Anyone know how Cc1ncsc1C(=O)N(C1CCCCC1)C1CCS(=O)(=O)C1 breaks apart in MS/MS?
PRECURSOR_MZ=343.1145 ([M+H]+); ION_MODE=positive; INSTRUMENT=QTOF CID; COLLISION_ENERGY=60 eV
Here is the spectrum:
70.995	8	C3H3S+
73.011	7	C3H5S+
98.006	29	C4H4NS+
100.022	43	C4H6NS+
112.022	4	C5H6NS+
113.030	8	C5H7NS+
125.017	4	C5H5N2S+
126.001	100	C5H4NOS+
139.032	3	C6H7N2S+
140.042	3	C6H8N2S+
167.028	5	C7H7N2OS+
169.044	14	C7H9N2OS+
